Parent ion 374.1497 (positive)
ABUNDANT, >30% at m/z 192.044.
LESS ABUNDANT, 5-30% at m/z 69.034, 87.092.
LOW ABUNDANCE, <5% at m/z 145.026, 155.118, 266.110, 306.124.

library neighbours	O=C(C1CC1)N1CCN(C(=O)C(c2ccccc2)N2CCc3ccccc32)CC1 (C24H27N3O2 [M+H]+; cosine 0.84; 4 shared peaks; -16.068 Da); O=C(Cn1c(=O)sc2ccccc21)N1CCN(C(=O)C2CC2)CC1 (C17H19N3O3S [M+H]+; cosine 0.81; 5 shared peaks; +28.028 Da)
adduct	[M+H]+
formula	C17H19F4N3O2
smiles	O=C(CNc1cc(C(F)(F)F)ccc1F)N1CCN(C(=O)C2CC2)CC1
instrument	Bruker timsTOF Pro 2
collision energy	40 eV
ccs	180.4
